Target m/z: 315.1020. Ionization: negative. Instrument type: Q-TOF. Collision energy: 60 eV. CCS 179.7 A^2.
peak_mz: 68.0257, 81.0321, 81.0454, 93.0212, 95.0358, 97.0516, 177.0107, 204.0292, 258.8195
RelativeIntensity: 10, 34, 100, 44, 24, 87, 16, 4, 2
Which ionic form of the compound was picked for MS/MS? [M-H]-. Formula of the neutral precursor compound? C16H17ClN4O. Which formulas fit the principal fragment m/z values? 177.0107 C10H6ClO-, 97.0516 C3H5N4-, 95.0358 C3H3N4-, 93.0212 C3HN4-, 68.0257 C2H2N3-. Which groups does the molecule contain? amide, benzene ring, aryl chloride. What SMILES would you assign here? O=C(NCc1nncn1C1CC1)C1CC1c1cccc(Cl)c1. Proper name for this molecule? rac-(1R,2R)-2-(3-chlorophenyl)-N-[(4-cyclopropyl-4H-1,2,4-triazol-3-yl)methyl]cyclopropane-1-carboxamide.
